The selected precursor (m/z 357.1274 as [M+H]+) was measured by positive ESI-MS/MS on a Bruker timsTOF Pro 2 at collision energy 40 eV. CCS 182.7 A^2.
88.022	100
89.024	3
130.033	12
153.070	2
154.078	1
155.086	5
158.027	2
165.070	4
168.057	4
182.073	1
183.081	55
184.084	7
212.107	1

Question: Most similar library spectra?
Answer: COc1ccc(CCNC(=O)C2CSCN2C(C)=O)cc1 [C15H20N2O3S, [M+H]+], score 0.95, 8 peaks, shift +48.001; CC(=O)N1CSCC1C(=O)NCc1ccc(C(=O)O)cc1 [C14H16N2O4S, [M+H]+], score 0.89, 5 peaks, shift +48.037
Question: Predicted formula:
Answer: C19H20N2O3S
Question: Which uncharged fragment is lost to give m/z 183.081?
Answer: C6H10N2O2S
Question: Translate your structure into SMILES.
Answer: c1(Oc2ccccc2)cccc(CNC(=O)C2CSCN2C(C)=O)c1
